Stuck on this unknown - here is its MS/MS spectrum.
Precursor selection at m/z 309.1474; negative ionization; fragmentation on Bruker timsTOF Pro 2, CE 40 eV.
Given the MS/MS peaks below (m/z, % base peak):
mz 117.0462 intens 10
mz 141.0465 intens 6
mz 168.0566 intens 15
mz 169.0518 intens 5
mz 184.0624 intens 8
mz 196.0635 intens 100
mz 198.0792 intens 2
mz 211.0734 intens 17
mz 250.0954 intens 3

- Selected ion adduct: [M-H]-
- Mass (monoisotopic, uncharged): 310.1542
- Note: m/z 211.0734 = C10H7N6-
- Formula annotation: C16H18N6O
- Structure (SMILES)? n1nc(-c2cccnc2)n2nc(NCC3CC(C)CO3)ccc12
